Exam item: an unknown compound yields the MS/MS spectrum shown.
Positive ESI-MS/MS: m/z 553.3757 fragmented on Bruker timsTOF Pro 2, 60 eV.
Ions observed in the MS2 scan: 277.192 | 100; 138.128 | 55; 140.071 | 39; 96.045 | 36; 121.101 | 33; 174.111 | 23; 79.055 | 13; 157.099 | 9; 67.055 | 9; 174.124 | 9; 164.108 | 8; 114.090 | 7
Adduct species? [2M+H]+. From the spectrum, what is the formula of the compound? C16H24N2O2. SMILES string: O=C1CCC(CC(=O)NCC2CC3C=CC2CC3)CN1.
